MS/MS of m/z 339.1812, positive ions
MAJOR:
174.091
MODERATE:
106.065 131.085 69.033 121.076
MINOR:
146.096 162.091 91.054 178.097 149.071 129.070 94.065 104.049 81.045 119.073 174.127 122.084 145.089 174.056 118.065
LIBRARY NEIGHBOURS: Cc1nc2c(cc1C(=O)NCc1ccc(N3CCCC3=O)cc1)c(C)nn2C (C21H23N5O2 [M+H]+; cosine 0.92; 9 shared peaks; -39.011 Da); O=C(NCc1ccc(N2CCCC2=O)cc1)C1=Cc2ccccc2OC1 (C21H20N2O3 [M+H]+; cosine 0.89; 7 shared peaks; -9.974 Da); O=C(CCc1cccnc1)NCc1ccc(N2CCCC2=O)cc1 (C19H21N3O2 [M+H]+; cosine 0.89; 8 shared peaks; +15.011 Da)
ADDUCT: [M+H]+
FORMULA: C19H22N4O2
SMILES: O=C(NCc1ccc(N2CCCC2=O)cc1)C1CCn2cncc2C1
INSTRUMENT: Orbitrap ID-X
COLLISION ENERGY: 60% (normalized)
